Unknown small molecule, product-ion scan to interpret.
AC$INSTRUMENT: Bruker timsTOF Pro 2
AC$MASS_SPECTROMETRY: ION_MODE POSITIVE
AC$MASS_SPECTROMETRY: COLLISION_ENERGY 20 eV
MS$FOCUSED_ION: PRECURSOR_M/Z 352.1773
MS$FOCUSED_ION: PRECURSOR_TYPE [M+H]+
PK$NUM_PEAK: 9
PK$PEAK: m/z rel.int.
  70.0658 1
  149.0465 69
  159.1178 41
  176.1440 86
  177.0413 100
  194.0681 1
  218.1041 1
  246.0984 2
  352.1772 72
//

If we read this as [M+H]+, the neutral should be 352.1773 - 1.0073 = 351.1700 Da.
Of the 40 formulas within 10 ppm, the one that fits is C19H21N5O2 (+1.4 ppm, RDBE 12).
Assign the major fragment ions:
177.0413 C7H5N4O2+, loss of C12H17N
176.1440 C12H18N+, loss of C7H4N4O2
159.1178 C12H15+, loss of C7H7N5O2
149.0465 C6H5N4O+, loss of C13H17NO
Give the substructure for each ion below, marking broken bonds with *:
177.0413 *C(=O)Cn1ncn2nccc2c1=O
176.1440 *N1CCCC1c1cc(C)ccc1C
159.1178 *CCCC(*)c1cc(C)ccc1C
149.0465 *Cn1ncn2nccc2c1=O
Note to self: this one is Cc1ccc(C)c(C2CCCN2C(=O)Cn2ncn3nccc3c2=O)c1, C19H21N5O2.
